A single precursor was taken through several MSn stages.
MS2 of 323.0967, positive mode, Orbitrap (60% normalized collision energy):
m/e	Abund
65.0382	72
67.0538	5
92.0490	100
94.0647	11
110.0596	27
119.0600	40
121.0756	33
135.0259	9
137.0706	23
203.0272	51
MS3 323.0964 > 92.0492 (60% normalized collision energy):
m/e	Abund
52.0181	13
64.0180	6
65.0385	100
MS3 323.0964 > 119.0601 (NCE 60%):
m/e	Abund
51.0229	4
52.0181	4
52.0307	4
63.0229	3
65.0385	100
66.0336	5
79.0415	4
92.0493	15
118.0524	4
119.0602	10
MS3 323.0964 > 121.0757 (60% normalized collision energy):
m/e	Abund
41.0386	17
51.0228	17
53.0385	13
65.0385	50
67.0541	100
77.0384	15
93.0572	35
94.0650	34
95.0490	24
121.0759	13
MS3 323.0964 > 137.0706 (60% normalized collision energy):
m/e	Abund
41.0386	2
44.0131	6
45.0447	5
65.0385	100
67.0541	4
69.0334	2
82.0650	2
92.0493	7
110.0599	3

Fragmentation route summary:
C17H15N4OS+ -(C10H8N2OS)-> C7H7N2+
C17H15N4OS+ -(C10H6N2OS)-> C7H9N2+
{"adduct": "[M+H]+", "formula": "C17H14N4OS", "smiles": "O=C(Nc1nc(-c2ccccc2)cs1)c1cc(C2CC2)ncn1"}
